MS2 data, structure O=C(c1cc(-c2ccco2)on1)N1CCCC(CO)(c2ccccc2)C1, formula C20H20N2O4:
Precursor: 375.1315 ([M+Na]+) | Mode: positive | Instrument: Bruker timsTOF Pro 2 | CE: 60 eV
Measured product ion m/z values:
{(91.0542 100) [C7H7+] (129.0694 24) [C10H9+] (115.0543 13) [C9H7+] (77.0382 10) [C6H5+] (128.0635 7) [C10H8+] (143.0813 6) (141.0719 5) [C11H9+] (170.0919 4) (128.0586 4) (117.0588 4) [C8H7N+] (157.0897 4) [C11H11N+]}
